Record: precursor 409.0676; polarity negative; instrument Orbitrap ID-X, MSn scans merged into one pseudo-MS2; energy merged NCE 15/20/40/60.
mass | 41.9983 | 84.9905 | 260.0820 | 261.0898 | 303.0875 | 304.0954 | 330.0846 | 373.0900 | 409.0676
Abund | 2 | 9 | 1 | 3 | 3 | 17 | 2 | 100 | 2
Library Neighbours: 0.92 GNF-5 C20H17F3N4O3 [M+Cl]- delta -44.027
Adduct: [M+Cl]-
Candidate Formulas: C8H19F5N6OS2 (0.0 ppm), C14H18F4O7 (-1.8 ppm), C18H13F3N4O2 (-2.3 ppm), C12H18ClF3N4O4 (+3.6 ppm), C17H20F2O5S (-4.7 ppm); 76 CHNOPSFCl formulas within 5 ppm
Formula: C18H13F3N4O2
Fragments: 373.0900 C18H12F3N4O2-, 84.9905 CF3O-
Groups: amide, aniline nitrogen, benzene ring, pyrimidine, trifluoromethyl
Smiles: c1nc(Nc2ccc(OC(F)(F)F)cc2)cc(-c2cccc(C(N)=O)c2)n1
Name: GNF-2
